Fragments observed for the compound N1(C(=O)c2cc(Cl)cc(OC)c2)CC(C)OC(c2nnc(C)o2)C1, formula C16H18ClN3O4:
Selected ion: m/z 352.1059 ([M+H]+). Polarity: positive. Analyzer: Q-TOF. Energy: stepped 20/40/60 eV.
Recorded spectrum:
77.0398:6[C6H5+] 111.0005:12[C6H4Cl+] 113.0162:2[C6H6Cl+] 125.9876:20 141.0111:27[C7H6ClO+] 169.0061:100[C8H6ClO2+] 226.0639:14[C11H13ClNO2+] 268.0741:3[C13H15ClNO3+] 352.1070:34[C16H19ClN3O4+]
CCS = 181.6
